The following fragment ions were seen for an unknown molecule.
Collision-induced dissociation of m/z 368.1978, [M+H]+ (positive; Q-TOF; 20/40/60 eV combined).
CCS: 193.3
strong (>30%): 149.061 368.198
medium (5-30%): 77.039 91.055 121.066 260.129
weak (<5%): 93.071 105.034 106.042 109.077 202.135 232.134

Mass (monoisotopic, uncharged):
367.1896
Deduce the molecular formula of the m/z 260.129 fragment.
C15H18NO3+
Proposed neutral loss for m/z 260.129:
C6H8N2
Which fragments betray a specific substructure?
77.039 = phenyl
Which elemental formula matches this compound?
C21H25N3O3
Canonical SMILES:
c1(C)ccc(NC(=O)C2CCCN(C(=O)c3ccc(C)c(OC)c3)C2)nc1
